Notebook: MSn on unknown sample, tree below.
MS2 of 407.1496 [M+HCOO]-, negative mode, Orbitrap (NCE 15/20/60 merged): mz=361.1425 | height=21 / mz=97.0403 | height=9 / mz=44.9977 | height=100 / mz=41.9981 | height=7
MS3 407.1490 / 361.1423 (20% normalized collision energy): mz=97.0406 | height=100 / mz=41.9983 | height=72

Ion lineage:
C19H24ClN4O4-, minus CH2O2 gives C18H22ClN4O2-
{"formula": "C18H23ClN4O2", "smiles": "CCc1nnc(CNc2ccc(C(=O)N3CCCCC3C)c(Cl)c2)o1"}
